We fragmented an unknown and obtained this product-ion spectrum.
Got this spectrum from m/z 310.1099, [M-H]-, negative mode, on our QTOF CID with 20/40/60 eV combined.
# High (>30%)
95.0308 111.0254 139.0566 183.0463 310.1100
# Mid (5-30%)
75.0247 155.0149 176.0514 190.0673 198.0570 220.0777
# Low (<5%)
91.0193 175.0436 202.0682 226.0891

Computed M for [M-H]-: 310.1099 + 1.0073 = 311.1172
Mass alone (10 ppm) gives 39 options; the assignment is C15H18FNO5, error +0.9 ppm, RDBE 7.
Working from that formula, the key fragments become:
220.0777 C12H11FNO2-, loss of C3H6O3
198.0570 C9H9FNO3-, loss of C6H8O2
190.0673 C11H9FNO-, loss of C4H8O4
176.0514 C10H7FNO-, loss of C5H10O4
139.0566 C8H8FO-, loss of C7H9NO4
111.0254 C6H4FO-, loss of C9H13NO4
95.0308 C6H4F-, loss of C9H13NO5
Fragment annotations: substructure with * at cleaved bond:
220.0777 *CC1CN(C(=O)c2cccc(F)c2*)CCO1
139.0566 *c1cccc(F)c1OCC
111.0254 *Oc1c(*)cccc1F
95.0308 *c1cccc(F)c1*
The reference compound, C(=O)(O)CC1CN(C(=O)c2cccc(F)c2OCC)CCO1, has the formula C15H18FNO5.
